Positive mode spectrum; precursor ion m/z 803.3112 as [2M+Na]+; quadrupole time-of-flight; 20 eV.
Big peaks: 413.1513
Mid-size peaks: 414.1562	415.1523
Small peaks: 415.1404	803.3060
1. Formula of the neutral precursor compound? C20H26N2O4S
